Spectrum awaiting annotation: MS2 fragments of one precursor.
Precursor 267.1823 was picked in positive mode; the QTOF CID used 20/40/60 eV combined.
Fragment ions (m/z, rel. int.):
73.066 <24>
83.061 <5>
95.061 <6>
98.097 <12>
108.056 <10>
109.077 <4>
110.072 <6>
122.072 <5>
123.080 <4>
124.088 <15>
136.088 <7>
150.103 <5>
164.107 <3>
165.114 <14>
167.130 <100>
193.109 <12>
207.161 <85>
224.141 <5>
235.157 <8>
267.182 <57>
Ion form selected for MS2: [M+H]+. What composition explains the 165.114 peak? C8H13N4+. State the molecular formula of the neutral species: C13H22N4O2. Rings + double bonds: 5. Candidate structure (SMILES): CCC(OC)C(=O)N1CCN(c2cnn(C)c2)CC1.
